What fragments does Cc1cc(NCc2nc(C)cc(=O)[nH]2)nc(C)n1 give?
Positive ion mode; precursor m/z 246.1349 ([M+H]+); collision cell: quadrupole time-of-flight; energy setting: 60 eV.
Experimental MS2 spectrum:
**dominant (> 30 %)** 95.061,136.088
**intermediate (5–30 %)** 78.035,82.054,84.045,105.046,106.053,107.061,109.077,119.061,124.065,146.072
